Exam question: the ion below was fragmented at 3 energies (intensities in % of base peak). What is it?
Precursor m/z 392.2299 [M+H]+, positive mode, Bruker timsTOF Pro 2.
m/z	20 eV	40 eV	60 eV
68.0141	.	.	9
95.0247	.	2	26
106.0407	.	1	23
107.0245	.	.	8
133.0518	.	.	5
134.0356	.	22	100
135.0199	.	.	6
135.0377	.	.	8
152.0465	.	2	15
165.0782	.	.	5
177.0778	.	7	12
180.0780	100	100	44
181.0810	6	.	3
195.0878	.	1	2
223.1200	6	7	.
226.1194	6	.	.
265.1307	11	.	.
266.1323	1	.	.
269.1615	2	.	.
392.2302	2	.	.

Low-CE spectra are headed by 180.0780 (C8H10N3O2+); high-CE spectra are headed by 134.0356 (C6H4N3O+).
Q: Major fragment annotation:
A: 265.1307 C12H17N4O3+, 180.0780 C8H10N3O2+, 177.0778 C8H9N4O+, 152.0465 C6H6N3O2+, 134.0356 C6H4N3O+, 106.0407 C5H4N3+, 95.0247 C4H3N2O+
Q: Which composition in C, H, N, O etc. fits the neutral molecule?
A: C19H29N5O4
Q: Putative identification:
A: 1-(2,2-diethoxyethyl)-4-[3-(1-methyl-1H-pyrrol-2-yl)morpholine-4-carbonyl]-1H-pyrazol-5-amine
Q: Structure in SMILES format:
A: CCOC(Cn1ncc(C(=O)N2CCOCC2c2cccn2C)c1N)OCC
